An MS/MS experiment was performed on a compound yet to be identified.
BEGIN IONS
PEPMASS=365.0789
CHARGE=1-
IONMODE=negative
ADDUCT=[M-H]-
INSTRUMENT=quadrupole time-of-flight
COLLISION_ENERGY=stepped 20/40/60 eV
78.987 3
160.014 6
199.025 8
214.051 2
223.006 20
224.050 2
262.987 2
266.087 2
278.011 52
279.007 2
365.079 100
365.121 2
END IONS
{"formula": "C14H17F3N2O4S", "smiles": "CS(=O)(=O)c1cc(CNC(=O)N2CCOCC2)cc(C(F)(F)F)c1"}
